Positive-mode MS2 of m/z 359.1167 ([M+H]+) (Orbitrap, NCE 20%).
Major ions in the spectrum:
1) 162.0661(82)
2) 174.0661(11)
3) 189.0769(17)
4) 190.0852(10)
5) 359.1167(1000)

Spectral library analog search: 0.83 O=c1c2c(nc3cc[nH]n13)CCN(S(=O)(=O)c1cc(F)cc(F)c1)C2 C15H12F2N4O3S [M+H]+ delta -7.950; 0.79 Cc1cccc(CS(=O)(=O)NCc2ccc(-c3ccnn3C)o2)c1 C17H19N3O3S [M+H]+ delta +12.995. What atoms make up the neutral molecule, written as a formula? C17H18N4O3S. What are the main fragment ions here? 162.0661 C8H8N3O+. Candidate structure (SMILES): CCc1ccccc1S(=O)(=O)N1CCc2nc3cc[nH]n3c(=O)c2C1.
